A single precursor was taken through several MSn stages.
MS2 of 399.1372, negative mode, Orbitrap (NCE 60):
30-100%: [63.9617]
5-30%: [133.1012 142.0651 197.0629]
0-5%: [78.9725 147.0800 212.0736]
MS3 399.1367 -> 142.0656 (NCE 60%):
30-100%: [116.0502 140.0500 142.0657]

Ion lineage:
C21H23N2O4S- -(C11H15NO4S)-> C10H8N-
ADDUCT: [M-H]-
FORMULA: C21H24N2O4S
CLASS: Benzene and substituted derivatives / Benzenesulfonamides
SMILES: Cc1cc(C)c(C)c(S(=O)(=O)NC(Cc2c[nH]c3ccccc23)C(=O)O)c1C
